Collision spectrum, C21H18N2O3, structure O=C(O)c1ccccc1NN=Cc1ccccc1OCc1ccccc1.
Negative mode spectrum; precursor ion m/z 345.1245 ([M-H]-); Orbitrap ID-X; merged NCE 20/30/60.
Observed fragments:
major	91.0419 [C6H5N-] 118.0288 [C7H4NO-] 135.0315 [C7H5NO2-] 254.0677 [C14H10N2O3-]
moderate	90.0345 [C6H4N-] 92.0496 [C6H6N-] 136.0395 [C7H6NO2-] 345.1215 [C21H17N2O3-]
